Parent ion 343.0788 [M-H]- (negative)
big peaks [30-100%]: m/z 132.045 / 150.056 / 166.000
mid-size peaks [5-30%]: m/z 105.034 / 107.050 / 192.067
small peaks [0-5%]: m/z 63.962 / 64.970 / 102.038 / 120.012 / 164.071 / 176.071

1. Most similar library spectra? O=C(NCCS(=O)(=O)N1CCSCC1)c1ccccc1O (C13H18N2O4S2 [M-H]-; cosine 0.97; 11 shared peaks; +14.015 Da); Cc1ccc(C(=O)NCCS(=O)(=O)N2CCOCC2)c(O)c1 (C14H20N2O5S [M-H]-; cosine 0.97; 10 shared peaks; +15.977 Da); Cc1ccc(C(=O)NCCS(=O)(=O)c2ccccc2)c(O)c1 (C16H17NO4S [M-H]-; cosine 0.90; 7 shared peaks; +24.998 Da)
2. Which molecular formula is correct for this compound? C14H20N2O4S2
3. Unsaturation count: 6
4. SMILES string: O=S(=O)(CCNC(=O)c1ccc(C)cc1O)N1CCSCC1
5. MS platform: Bruker timsTOF Pro 2
6. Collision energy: 40 eV
7. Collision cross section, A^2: 174.0
